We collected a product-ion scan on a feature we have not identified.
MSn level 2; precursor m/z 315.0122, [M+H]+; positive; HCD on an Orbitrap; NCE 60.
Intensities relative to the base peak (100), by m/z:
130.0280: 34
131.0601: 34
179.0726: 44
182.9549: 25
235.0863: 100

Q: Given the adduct [M+H]+, what is the neutral mass? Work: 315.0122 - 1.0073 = 314.0049 Da.
The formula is C15H11BrN2O (-1.8 ppm, RDBE 11).
With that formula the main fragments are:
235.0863 C15H11N2O+, loss of hydrogen bromide (BrH)
131.0601 C8H7N2+, loss of C7H5BrO
130.0280 C8H4NO+, loss of C7H8BrN
Substructures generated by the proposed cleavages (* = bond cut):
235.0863 *c1ccc(-c2nn(C)c(=O)c3ccccc23)cc1
The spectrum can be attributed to 4-(4-bromophenyl)-2-methyl-1(2H)-phthalazinone, C15H11BrN2O, Cn1nc(-c2ccc(Br)cc2)c2ccccc2c1=O.
